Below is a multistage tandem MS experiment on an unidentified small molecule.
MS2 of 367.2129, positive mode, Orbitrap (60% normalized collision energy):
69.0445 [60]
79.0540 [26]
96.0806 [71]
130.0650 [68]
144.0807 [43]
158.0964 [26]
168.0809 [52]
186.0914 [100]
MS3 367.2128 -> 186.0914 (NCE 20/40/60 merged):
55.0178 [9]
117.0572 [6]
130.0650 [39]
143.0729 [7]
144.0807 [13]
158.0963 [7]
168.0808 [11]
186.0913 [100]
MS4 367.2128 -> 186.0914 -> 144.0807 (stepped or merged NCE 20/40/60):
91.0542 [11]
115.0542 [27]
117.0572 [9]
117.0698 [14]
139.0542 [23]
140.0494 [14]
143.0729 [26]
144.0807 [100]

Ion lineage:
C21H27N4O2+ -(C9H15N3O)-> C12H12NO+ -(C2H2O)-> C10H10N+
Adduct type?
[M+H]+
Provide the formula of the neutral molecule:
C21H26N4O2
Structure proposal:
O=C(CCCc1c[nH]c2ccccc12)NC1CC(Cn2ccnc2)CC1O
